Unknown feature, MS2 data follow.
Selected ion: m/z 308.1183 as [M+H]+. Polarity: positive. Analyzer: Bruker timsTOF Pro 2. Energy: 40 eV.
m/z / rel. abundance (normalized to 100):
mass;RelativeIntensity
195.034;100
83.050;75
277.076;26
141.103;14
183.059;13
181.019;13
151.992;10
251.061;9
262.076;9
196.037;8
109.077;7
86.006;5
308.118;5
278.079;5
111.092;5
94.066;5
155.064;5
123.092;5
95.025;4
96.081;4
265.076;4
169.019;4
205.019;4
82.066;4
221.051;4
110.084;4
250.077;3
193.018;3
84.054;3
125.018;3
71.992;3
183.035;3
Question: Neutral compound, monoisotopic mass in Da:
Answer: 307.1103
Question: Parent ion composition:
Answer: C13H18N5O2S+
Question: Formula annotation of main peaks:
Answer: 277.076 C12H13N4O2S+, 195.034 C7H7N4OS+, 83.050 C5H7O+
Question: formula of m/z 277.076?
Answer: C12H13N4O2S+
Question: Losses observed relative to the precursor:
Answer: CH5N (methylamine) to 277.076
Question: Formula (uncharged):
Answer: C13H17N5O2S
Question: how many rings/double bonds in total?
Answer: 8
Question: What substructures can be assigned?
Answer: tertiary amine, aniline nitrogen, piperazine
Question: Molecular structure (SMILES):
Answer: CN1CCN(c2nnc(-c3ccon3)s2)CC12CCOC2
